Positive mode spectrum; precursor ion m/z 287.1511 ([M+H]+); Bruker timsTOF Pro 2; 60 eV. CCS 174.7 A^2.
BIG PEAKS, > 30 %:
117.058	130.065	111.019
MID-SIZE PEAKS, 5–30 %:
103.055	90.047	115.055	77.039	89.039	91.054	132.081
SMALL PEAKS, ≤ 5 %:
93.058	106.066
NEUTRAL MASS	286.1430
PRECURSOR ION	C15H19N4O2+
FRAGMENTS	130.065 C9H8N+; 117.058 C8H7N+; 111.019 C4H3N2O2+
FORMULA	C15H18N4O2
RDBE	9
GROUPS	amide; pyridine; pyrazole
SMILES	CCOc1cc(C(=O)NCC2CC2c2cccnc2)n[nH]1
NAME	5-ethoxy-N-{[(1R,2R)-2-(pyridin-3-yl)cyclopropyl]methyl}-1H-pyrazole-3-carboxamide
